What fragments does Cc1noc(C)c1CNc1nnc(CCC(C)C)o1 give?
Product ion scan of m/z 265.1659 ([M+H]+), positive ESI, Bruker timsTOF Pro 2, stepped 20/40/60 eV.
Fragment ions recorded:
68.050 8
81.071 4
110.061 100
139.087 5
156.114 77
265.166 4
